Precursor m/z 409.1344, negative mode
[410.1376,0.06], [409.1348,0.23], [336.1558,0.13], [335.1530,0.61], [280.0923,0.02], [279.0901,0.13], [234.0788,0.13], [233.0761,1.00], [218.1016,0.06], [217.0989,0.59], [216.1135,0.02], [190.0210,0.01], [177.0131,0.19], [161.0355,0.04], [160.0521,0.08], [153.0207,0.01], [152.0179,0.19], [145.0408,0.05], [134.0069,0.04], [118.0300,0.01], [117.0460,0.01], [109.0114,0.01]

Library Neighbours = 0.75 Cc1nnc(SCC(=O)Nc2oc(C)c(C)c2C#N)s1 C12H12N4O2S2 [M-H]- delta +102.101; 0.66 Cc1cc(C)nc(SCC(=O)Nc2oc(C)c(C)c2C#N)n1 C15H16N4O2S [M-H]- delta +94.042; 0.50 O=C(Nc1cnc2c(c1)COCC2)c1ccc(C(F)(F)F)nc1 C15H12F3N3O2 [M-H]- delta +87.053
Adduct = [M-H]-
Candidate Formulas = C21H22N4O3S (+1.0 ppm), C11H28FN4O7PS (+4.0 ppm), C18H32ClO4PS (-7.5 ppm), C21H27FO3S2 (+7.6 ppm); 179 CHNOPSFCl formulas within 10 ppm
Formula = C21H22N4O3S
Precursor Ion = C21H21N4O3S-
Fragments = 233.0761 C12H13N2OS-, 177.0131 C8H5N2OS-, 161.0355 C8H5N2O2-, 145.0408 C8H5N2O-, 134.0069 C7H4NS-
Smiles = CC(C)Cn1c(SCC(=O)Nc2ccc(C(N)=O)cc2)nc2ccccc2c1=O
Instrument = Bruker timsTOF Pro 2
Collision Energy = stepped 20/40/60 eV
Ccs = 208.3
